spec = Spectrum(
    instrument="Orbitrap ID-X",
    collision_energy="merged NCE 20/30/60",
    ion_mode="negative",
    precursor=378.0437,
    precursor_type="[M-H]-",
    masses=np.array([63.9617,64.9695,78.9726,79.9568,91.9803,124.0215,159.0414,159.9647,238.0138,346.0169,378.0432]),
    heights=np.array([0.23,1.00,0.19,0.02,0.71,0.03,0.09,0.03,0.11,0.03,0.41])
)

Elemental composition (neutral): C15H16F3NO3S2
Peak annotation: 91.9803 CH2NO2S-, 64.9695 HO2S-, 63.9617 O2S-
Structure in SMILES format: COC(CNS(=O)(=O)Cc1ccc(C(F)(F)F)cc1)c1ccsc1
